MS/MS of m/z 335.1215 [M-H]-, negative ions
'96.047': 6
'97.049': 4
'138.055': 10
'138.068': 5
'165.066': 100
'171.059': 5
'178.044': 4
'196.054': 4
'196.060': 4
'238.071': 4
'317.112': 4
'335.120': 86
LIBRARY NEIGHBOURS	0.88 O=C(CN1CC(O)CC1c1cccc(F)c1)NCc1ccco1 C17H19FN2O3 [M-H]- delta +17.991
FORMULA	C17H18F2N2O3
PRECURSOR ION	C17H17F2N2O3-
SMILES	O=C(CN1CC(O)CC1c1ccc(F)c(F)c1)NCc1ccco1
INSTRUMENT	Bruker timsTOF Pro 2
COLLISION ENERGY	20 eV
CCS	177.5
